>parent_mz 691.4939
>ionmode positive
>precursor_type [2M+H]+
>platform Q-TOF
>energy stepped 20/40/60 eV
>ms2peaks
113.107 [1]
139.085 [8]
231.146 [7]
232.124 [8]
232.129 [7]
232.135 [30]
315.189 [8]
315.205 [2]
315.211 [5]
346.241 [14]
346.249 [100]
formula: C20H31N3O2
smiles: CNC1CCCN(C(=O)c2ccc(CN3CC(C)OC(C)C3)cc2)C1
